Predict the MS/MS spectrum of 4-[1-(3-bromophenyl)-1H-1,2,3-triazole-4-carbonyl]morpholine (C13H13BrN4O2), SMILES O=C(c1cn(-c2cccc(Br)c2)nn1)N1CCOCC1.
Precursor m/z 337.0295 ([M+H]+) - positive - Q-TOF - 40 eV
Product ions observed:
- big peaks, > 30 %: 145.053, 117.057, 143.073, 221.955
- mid-size peaks, 5–30 %: 223.971, 193.960, 143.037, 70.029
CCS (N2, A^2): 170.2
